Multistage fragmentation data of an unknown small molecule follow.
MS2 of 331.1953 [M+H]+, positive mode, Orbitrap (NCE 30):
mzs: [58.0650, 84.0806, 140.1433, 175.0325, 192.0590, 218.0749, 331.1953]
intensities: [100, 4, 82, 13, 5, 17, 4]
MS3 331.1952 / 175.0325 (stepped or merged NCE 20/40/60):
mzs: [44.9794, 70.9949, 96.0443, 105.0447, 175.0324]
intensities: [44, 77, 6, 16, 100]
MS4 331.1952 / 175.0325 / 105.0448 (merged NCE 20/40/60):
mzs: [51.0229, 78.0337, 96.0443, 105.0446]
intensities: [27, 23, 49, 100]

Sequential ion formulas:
C18H27N4S+, minus C9H20N2 gives C9H7N2S+
- Give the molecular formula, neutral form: C18H26N4S
- Identify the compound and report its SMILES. CC1(C)CC(NCc2csc(-c3ccccn3)n2)CC(C)(C)N1
